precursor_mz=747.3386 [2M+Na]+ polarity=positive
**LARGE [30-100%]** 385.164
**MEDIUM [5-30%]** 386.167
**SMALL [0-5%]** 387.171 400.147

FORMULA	C21H22N4O2
INSTRUMENT	Bruker timsTOF Pro 2
COLLISION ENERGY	20 eV
CCS	273.0
